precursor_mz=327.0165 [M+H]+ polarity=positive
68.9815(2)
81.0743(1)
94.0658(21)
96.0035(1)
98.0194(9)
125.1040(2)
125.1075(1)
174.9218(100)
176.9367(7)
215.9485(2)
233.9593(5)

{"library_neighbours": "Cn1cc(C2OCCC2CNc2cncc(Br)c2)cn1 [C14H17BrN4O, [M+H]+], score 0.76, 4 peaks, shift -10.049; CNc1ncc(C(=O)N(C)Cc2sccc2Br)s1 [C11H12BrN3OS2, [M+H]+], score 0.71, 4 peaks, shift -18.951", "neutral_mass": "326.0088", "formula": "C13H15BrN2OS", "fragments": "174.9218 C5H4BrS+; 98.0194 C5H6S+; 94.0658 C6H8N+", "groups": "amide; nitrile; thiophene; aryl bromide", "smiles": "CN(C(=O)Cc1cscc1Br)C1CCCC1C#N", "instrument": "Bruker timsTOF Pro 2", "collision_energy": "40 eV", "ccs": "163.0"}
